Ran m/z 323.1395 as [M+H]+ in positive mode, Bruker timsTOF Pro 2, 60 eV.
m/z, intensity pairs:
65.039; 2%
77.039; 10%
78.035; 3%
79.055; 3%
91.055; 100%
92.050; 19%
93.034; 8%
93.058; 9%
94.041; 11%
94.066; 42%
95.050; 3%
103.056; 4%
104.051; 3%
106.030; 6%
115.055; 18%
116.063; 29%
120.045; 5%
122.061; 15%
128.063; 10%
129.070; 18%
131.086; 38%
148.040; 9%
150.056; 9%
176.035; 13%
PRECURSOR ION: C19H19N2O3+
FRAGMENTS: 131.086 C10H11+, 129.070 C10H9+, 122.061 C7H8NO+, 116.063 C9H8+, 115.055 C9H7+, 94.066 C6H8N+, 92.050 C6H6N+, 91.055 C7H7+
FORMULA: C19H18N2O3
SMILES: c1cccc2c1CC(C)(NC(=O)c1ccc3c(c1)NC(=O)CO3)C2
NAME: N-(2-methyl-2,3-dihydro-1H-inden-2-yl)-3-oxo-3,4-dihydro-2H-1,4-benzoxazine-6-carboxamide
